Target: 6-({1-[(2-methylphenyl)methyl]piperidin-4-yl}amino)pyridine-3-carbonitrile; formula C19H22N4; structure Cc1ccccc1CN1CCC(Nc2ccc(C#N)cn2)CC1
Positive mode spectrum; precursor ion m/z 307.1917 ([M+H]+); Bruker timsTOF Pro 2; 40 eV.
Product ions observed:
105.0709 (100, C8H9+), 79.0548 (6, C6H7+), 77.0392 (6, C6H5+), 103.0552 (5, C8H7+)
